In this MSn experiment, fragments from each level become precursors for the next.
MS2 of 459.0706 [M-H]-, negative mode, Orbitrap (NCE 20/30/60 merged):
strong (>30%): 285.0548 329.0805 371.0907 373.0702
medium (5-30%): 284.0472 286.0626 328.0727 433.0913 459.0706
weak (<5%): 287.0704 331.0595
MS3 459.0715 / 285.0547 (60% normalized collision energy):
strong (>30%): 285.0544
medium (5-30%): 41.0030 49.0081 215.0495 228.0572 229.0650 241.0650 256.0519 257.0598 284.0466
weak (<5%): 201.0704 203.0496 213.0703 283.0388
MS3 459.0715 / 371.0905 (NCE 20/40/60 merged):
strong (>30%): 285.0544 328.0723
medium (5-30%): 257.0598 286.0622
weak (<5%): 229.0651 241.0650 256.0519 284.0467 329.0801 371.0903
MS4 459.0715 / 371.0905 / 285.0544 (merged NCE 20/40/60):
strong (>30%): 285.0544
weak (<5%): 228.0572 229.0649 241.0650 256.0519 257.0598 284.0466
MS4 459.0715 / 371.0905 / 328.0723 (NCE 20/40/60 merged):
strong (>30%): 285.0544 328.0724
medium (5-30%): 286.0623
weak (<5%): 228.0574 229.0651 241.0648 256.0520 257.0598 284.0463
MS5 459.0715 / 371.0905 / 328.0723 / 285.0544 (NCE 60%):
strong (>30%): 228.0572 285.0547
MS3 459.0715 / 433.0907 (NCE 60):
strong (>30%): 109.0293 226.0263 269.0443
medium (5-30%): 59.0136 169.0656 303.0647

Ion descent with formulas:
C25H15O9-, minus C2O4 gives C23H15O5-, minus C2H3O gives C21H12O4-, minus C2H3O gives C19H9O3-
{"formula": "C25H16O9", "class": "Organoheterocyclic compounds > Benzopyrans > 1-benzopyrans", "smiles": "CC(=O)Oc1ccc2c(c1)Oc1cc(OC(C)=O)ccc1C21OC(=O)c2cc(C(=O)O)ccc21", "name": "5-Carboxyfluorescein diacetate"}
